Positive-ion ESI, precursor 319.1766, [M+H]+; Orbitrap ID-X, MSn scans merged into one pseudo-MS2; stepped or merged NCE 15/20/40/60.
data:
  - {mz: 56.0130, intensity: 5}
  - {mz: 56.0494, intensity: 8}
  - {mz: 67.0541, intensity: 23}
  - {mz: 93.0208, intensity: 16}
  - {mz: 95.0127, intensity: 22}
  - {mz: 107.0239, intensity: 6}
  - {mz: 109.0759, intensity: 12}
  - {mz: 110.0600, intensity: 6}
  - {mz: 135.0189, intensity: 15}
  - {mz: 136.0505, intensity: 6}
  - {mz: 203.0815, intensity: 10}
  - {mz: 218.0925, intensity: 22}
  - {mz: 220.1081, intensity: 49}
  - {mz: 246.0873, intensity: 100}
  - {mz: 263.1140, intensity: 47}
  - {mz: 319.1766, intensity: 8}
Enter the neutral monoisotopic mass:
318.1692
Top-ranked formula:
C16H22N4O3
Main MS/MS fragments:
263.1140 C12H15N4O3+, 246.0873 C12H12N3O3+, 220.1081 C11H14N3O2+
Unsaturation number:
8
Which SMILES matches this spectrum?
CC(C)(C)NC(=O)N1CCC(c2nnc(-c3ccco3)o2)CC1
